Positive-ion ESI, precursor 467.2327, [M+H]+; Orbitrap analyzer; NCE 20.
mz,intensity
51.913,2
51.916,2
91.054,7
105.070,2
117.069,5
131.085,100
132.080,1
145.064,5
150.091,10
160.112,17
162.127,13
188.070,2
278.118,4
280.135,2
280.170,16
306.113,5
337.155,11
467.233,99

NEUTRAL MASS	466.2256
PRECURSOR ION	C30H31N2O3+
FRAGMENTS	337.155 C20H21N2O3+, 280.170 C19H22NO+, 162.127 C11H16N+, 160.112 C11H14N+, 131.085 C10H11+
DIAGNOSTIC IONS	91.054 = benzyl/tropylium
FORMULA	C30H30N2O3
RDBE	17
GROUPS	amide, imide, benzene ring
SMILES	C1=CC2C3C(=O)N(Cc4ccccc4)C(=O)C3C1C1C(C(=O)N(C)C3CC(c4ccccc4)C3)C21
